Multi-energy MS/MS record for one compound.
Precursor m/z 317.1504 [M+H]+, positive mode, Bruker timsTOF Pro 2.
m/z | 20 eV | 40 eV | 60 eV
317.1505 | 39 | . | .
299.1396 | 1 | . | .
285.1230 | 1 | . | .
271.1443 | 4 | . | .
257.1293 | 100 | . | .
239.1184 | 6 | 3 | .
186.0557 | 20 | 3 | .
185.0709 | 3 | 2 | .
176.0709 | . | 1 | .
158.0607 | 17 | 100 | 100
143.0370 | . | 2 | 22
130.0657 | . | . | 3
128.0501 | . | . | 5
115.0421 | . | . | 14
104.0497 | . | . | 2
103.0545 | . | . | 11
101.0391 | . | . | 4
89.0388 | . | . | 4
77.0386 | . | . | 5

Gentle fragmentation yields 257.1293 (C15H17N2O2+) as the main ion, while stronger fragmentation makes 158.0607 (C10H8NO+) the main ion.
Fragments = 257.1293 C15H17N2O2+; 186.0557 C11H8NO2+; 158.0607 C10H8NO+; 143.0370 C9H5NO+; 115.0421 C8H5N+
Formula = C17H20N2O4
Smiles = COC(=O)C(NC(=O)c1ccc2cc(OC)ccc2n1)C(C)C
